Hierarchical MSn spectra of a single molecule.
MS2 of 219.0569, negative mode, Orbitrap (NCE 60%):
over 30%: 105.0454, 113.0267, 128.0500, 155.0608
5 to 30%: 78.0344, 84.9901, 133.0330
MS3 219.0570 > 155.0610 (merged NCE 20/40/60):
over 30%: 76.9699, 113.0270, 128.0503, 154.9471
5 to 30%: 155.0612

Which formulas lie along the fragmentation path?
C11H8FN2O2- -(CHFO2)-> C10H7N2-
Q: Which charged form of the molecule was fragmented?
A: [M-H]-
Q: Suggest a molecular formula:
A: C11H9FN2O2
Q: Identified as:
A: 2-fluoro-5-(1-methyl-1H-pyrazol-4-yl)benzoic acid
Q: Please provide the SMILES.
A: c1(F)ccc(-c2cnn(C)c2)cc1C(=O)O
